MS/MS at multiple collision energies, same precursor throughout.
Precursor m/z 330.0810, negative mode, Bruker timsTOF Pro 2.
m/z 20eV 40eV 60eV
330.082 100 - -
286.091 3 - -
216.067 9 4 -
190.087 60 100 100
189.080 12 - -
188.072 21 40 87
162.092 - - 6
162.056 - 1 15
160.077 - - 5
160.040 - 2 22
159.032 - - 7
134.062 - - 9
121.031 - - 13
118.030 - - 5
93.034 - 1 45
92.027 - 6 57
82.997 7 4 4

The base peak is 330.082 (C17H16NO4S-) when the collision energy is low and 190.087 (C11H12NO2-) when it is high.
Q: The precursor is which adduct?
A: [M-H]-
Q: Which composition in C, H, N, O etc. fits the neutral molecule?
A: C17H17NO4S
Q: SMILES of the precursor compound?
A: O=C(O)C1CCCN1C(=O)c1cccc(OCc2cccs2)c1
